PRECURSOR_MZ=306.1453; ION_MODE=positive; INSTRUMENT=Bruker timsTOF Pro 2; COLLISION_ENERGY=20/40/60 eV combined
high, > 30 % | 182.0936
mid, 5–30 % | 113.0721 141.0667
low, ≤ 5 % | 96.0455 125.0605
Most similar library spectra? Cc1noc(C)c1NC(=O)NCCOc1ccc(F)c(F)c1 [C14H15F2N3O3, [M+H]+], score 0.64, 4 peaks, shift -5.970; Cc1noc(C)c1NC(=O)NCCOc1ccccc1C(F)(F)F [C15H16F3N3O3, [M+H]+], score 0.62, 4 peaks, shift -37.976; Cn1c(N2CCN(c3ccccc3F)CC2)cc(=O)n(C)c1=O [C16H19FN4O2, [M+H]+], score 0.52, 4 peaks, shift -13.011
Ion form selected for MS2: [M+H]+
Uncharged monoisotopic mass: 305.1376
Which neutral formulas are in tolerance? C15H25ClFNS (0.0 ppm), C10H22F3N3O2S (-1.5 ppm), C15H19N3O4 (+1.5 ppm), C14H24ClNO4 (-4.5 ppm), C13H16FN7O (-6.6 ppm); 26 CHNOPSFCl formulas within 10 ppm
Formula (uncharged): C15H19N3O4
Fragment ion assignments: 182.0936 C8H12N3O2+; 141.0667 C6H9N2O2+; 113.0721 C5H9N2O+
Q: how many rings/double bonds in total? 8
Functional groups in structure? methoxy; urea; benzene ring
Elucidated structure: COc1cccc(OCCNC(=O)Nc2c(C)noc2C)c1
